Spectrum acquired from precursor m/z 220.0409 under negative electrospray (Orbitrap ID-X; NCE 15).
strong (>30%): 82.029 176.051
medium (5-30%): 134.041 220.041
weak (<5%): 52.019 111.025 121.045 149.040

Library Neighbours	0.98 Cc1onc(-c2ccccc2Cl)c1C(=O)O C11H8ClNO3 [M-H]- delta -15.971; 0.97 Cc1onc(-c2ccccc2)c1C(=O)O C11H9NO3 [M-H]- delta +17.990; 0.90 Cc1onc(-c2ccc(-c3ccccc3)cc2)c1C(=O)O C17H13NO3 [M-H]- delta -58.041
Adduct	[M-H]-
Formula	C11H8FNO3
Fragments	176.051 C10H7FNO-; 134.041 C8H5FN-; 82.029 C4H4NO-
Smiles	o1nc(-c2ccc(F)cc2)c(C(=O)O)c1C
